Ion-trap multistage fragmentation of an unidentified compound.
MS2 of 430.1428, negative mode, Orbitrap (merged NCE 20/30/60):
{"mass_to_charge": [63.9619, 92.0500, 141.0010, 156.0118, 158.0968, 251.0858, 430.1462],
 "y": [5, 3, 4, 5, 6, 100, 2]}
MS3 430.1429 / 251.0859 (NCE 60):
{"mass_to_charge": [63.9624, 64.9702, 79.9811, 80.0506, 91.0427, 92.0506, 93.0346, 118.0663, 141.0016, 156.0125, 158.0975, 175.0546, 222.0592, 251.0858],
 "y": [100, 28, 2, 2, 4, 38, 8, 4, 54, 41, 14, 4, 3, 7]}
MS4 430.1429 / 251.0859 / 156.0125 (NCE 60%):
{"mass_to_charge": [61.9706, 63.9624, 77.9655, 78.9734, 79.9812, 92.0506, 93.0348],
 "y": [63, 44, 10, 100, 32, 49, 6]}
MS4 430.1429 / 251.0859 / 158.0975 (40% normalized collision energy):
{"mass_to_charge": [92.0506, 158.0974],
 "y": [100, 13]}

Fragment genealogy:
C21H24N3O5S-, minus C9H9NO3 gives C12H15N2O2S-, minus C6H9N gives C6H6NO2S-
adduct	[M-H]-
formula	C21H25N3O5S
smiles	COc1cc(NC(=O)N2CC3CC2CC3NS(=O)(=O)c2ccccc2)cc(OC)c1
